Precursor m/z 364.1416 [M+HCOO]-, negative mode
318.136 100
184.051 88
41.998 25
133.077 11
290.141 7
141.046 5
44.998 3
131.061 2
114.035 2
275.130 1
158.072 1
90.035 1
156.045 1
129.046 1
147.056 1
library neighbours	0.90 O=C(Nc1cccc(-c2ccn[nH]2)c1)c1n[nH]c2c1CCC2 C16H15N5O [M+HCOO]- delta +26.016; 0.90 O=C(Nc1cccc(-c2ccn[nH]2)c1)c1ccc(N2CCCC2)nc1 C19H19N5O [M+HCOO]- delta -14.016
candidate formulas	C18H17N5O (+0.3 ppm), C18H25NS2 (+1.7 ppm), C9H23ClFN5O4 (+3.6 ppm), C16H22N3O2P (-4.9 ppm); 18 CHNOPSFCl formulas within 5 ppm
formula	C18H17N5O
precursor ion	C19H18N5O3-
fragments	318.136 C18H16N5O-, 290.141 C17H16N5-, 184.051 C10H6N3O-, 141.046 C9H5N2-, 133.077 C8H9N2-, 41.998 CNO-
groups	amide; benzene ring; pyrazole; pyrimidine
smiles	O=C(Nc1cccc(-c2ccn[nH]2)c1)c1ncnc2c1CCCC2
instrument	Orbitrap ID-X, MSn scans merged into one pseudo-MS2
collision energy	stepped or merged NCE 15/20/40/60
